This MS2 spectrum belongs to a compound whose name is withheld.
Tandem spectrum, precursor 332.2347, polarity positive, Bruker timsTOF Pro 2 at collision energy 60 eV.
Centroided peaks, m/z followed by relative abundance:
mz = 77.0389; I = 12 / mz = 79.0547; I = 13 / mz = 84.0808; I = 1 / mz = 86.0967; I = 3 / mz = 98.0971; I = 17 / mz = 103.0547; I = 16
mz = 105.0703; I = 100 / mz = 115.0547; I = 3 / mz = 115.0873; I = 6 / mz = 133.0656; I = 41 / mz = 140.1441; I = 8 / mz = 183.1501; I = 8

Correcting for [M+H]+, the parent compound comes out at 332.2347 - 1.0073 = 331.2274 Da.
Formula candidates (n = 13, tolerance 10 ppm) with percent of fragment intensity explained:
C19H29N3O2 +4.4 ppm, 100%
C24H29N -7.8 ppm, 76%
C12H26FN9O +9.0 ppm, 74%
The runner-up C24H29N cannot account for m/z 133.0656, which C19H29N3O2 explains as C9H9O+.
Result: C19H29N3O2 explains the most MS/MS signal at +4.4 ppm, RDBE 7.
Major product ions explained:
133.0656 C9H9O+, loss of C10H21N3O
105.0703 C8H9+, loss of C11H21N3O2
103.0547 C8H7+, loss of C11H23N3O2
98.0971 C6H12N+, loss of C13H18N2O2
79.0547 C6H7+, loss of C13H23N3O2
Bond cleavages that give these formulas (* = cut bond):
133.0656 *C1CCOc2ccccc21
98.0971 *CN1CCCCC1
79.0547 *c1ccccc1*
Assigned: 3-(3,4-dihydro-2H-1-benzopyran-4-yl)-1-[2-methyl-3-(piperidin-1-yl)propyl]urea / C19H29N3O2 / C1CCCN(CC(C)CNC(=O)NC2CCOc3ccccc32)C1
